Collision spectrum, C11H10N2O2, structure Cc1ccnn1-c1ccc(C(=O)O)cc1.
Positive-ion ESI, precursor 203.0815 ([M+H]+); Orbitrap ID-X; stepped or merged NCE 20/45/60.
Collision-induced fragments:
INTENSE [above 30% of base peak]: m/z 203.081
MODERATE [5-30%]: m/z 42.034; 65.038; 91.054; 117.057; 118.065; 159.091
FAINT [below 5%]: m/z 77.038; 89.038; 95.049; 130.065; 132.080
